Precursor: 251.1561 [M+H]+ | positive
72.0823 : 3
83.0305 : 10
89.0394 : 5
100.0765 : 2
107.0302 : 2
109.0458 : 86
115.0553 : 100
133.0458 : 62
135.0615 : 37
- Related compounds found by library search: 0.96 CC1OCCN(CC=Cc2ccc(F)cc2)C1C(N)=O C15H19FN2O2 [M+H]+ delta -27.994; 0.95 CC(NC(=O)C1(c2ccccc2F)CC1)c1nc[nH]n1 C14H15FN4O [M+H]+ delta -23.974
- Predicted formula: C14H19FN2O
- Substructure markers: 109.0458 = fluorobenzyl
- Structural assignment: CC(C)(CNC1CCc2ccc(F)cc21)C(N)=O
- Compound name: 3-[(6-fluoro-2,3-dihydro-1H-inden-1-yl)amino]-2,2-dimethylpropanamide
- Which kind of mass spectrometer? Bruker timsTOF Pro 2
- CE: 60 eV
